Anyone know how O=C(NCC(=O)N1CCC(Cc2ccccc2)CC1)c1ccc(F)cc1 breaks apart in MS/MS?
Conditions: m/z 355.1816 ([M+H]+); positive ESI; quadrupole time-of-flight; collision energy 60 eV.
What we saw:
74.015 (3), 75.023 (7), 84.080 (2), 91.054 (24), 95.029 (54), 117.070 (8), 123.024 (100), 131.086 (4), 176.144 (14)
